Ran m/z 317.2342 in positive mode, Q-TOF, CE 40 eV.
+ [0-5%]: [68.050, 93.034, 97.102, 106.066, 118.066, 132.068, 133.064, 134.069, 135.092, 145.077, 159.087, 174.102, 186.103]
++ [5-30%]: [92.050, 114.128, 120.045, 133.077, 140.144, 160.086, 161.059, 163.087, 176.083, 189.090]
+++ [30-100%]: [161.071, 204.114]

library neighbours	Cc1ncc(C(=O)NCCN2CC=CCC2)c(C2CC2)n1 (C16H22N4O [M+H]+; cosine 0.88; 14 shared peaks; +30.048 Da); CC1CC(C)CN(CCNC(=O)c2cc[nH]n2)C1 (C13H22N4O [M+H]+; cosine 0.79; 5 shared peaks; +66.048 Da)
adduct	[M+H]+
formula	C18H28N4O
fragments	204.114 C11H14N3O+, 161.071 C9H9N2O+, 133.077 C8H9N2+
groups	amide, tertiary amine, piperidine, pyrimidine
smiles	Cc1ncc(C(=O)NCCN2CCCC(C)(C)C2)c(C2CC2)n1
